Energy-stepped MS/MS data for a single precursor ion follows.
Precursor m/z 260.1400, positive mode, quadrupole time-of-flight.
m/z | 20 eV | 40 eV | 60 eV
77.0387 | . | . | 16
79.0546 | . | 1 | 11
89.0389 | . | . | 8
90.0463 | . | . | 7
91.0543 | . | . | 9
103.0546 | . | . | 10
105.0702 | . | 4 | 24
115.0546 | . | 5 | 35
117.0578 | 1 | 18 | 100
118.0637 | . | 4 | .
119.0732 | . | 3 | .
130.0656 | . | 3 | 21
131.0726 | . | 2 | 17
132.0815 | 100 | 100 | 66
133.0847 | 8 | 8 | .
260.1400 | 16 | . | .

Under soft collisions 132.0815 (C9H10N+) leads; under hard collisions 117.0578 (C8H7N+) leads.
What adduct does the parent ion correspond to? [M+H]+
Fragmentation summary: 132.0815 C9H10N+, 131.0726 C9H9N+, 130.0656 C9H8N+, 117.0578 C8H7N+, 115.0546 C9H7+, 105.0702 C8H9+, 79.0546 C6H7+, 77.0387 C6H5+
Empirical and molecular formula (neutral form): C14H17N3O2
SMILES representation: O=C1CN(C(=O)CN2CCc3ccccc32)CCN1
